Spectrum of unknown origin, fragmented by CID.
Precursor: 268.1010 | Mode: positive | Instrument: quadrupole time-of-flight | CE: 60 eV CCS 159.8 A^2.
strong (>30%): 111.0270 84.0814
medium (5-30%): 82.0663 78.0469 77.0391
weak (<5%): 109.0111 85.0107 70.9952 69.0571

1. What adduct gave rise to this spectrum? [M+H]+
2. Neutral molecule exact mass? 267.0929
3. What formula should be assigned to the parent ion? C13H18NO3S+
4. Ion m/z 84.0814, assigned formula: C5H10N+
5. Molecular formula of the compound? C13H17NO3S
6. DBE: 6
7. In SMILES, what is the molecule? c1(CC(=O)N2CCC(C)(C(=O)O)C2)ccc(C)s1
